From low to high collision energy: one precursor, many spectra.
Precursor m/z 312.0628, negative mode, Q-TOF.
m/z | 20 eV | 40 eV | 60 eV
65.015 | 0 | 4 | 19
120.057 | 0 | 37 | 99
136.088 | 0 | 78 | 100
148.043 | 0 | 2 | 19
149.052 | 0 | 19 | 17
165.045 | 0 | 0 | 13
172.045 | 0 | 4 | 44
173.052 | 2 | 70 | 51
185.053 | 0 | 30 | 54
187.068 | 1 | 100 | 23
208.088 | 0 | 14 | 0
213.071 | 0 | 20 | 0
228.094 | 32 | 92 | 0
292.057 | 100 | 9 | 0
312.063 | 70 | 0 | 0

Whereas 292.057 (C13H11FN3O2S-) is the most intense fragment under gentle conditions, 136.088 (C7H10N3-) prevails under harsh ones.
Identify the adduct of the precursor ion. [M-H]-
Candidate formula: C13H13F2N3O2S
Molecular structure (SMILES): CCc1cc(NS(=O)(=O)c2ccc(F)cc2F)nc(C)n1
